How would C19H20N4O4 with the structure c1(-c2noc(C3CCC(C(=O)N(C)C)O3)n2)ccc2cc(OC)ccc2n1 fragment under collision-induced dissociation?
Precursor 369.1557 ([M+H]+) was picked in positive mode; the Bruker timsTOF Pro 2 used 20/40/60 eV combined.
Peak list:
+++ (above 30% of base peak): 114.0916, 142.0866, 200.0821, 369.1561. ++ (5-30%): 69.0340, 72.0448, 158.0603. + (below 5%): 71.0496, 97.0289, 98.0605, 185.0710, 296.1036.
Collision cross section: 181.1
